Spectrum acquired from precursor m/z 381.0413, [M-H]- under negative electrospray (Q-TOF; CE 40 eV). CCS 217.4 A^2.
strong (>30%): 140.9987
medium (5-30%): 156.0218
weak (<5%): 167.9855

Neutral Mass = 382.0487
Candidate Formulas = C17H16Cl2N2O4 (-0.4 ppm), C11H10F4N6O3S (+3.8 ppm), C16H7FN6O5 (+6.2 ppm), C12H12F2N2O10 (+6.7 ppm); 205 CHNOPSFCl formulas within 10 ppm
Formula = C17H16Cl2N2O4
Precursor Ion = C17H15Cl2N2O4-
Fragments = 156.0218 C7H7ClNO-
Smiles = COc1ccc(NC(=O)CC(=O)Nc2ccc(OC)c(Cl)c2)cc1Cl
Name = N,N'-bis(3-chloro-4-methoxyphenyl)propanediamide
